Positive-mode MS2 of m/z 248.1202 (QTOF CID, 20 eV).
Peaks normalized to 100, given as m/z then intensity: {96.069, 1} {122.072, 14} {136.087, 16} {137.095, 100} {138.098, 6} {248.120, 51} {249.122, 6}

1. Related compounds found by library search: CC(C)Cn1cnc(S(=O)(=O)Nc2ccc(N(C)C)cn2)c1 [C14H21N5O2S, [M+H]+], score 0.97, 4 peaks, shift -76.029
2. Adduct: [M+H]+
3. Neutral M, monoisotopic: 247.1121
4. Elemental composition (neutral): C13H14FN3O
5. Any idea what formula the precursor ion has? C13H15FN3O+
6. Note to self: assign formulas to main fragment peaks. 136.087 C7H10N3+
7. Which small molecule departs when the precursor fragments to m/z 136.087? C6H5FO
8. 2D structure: c1ccc(F)cc1OCc1nnc(C2CC2)n1C
